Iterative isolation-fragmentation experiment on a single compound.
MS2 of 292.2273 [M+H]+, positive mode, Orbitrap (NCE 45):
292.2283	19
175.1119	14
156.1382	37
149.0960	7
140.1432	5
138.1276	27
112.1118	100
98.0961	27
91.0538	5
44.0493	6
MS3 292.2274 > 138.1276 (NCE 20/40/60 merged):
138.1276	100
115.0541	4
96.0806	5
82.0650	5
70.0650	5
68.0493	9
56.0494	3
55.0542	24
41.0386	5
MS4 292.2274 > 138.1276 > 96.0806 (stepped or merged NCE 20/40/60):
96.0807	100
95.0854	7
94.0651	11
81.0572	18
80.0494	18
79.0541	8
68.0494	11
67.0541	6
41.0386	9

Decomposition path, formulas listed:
C18H30NO2+ -(C9H14O2)-> C9H16N+ -(C3H6)-> C6H10N+
formula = C18H29NO2
smiles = N1(CC(O)COc2cc(C)cc(C)c2C)CCCCC1C
